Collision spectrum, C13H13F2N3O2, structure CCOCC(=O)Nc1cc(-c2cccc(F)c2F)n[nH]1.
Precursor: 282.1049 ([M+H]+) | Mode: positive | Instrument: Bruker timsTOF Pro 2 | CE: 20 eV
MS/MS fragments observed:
# Peak m/z  Relative
282.105  37
264.094  6
254.110  7
236.064  49
224.100  4
220.068  2
208.069  100
196.068  5
